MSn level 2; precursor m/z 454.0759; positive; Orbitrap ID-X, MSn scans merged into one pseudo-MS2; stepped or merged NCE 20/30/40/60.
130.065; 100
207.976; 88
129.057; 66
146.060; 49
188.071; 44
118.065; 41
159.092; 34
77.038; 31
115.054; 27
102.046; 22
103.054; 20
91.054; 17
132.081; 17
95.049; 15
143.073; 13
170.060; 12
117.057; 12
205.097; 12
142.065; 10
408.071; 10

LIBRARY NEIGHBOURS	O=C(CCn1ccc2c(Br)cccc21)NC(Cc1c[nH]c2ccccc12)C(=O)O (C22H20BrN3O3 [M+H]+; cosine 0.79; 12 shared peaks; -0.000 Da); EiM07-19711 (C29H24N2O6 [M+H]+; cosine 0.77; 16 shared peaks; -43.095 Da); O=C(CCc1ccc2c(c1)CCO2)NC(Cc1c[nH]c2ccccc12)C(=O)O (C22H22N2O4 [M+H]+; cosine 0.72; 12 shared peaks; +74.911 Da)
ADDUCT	[M+H]+
NEUTRAL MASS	453.0688
FORMULA	C22H20BrN3O3
FRAGMENTS	207.976 C9H7BrN+; 188.071 C11H10NO2+; 130.065 C9H8N+; 129.057 C9H7N+; 118.065 C8H8N+
CLASS	Organic acids and derivatives / Carboxylic acids and derivatives
SMILES	O=C(CCn1ccc2ccc(Br)cc21)NC(Cc1c[nH]c2ccccc12)C(=O)O
